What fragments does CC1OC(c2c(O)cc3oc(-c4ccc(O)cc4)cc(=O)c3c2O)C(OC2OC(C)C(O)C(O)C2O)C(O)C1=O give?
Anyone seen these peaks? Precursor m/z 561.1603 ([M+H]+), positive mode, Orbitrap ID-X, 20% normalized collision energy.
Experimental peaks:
intense (> 30 %) at m/z 415.1026 [C21H19O9+] 397.0920 [C21H17O8+].
moderate (5–30 %) at m/z 353.0657 [C19H13O7+] 313.0710 [C17H13O6+] 85.0282 [C4H5O2+].
faint (≤ 5 %) at m/z 371.0763 [C19H15O8+] 351.0865 [C20H15O6+] 299.0553 [C16H11O6+] 129.0545 [C6H9O3+] 71.0490 [C4H7O+].
